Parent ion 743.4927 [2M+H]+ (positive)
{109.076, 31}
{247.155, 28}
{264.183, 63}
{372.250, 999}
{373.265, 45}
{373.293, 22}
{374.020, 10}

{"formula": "C19H29N7O", "smiles": "Cc1cn(C)nc1CNC1CCN(c2nc(C(=O)N(C)C)nc(C)c2C)C1", "instrument": "Bruker timsTOF Pro 2", "collision_energy": "stepped 20/40/60 eV", "ccs": "277.2"}
